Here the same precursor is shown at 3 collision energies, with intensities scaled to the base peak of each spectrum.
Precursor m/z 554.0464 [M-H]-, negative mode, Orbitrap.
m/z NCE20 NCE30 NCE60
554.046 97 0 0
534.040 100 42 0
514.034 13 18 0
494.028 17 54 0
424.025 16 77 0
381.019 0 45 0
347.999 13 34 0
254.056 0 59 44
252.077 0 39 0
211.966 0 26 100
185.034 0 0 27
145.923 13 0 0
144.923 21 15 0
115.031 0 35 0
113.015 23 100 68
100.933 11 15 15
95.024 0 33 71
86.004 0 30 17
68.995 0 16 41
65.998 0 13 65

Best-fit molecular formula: C22H17Cl2F6N3O3
What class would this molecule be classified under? Benzene and substituted derivatives / Benzoic acids and derivatives
Structure, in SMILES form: Cc1cc(C2=NOC(c3cc(Cl)cc(Cl)c3)(C(F)(F)F)C2)ccc1C(=O)NCC(=O)NCC(F)(F)F
Annotated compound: Fluralaner
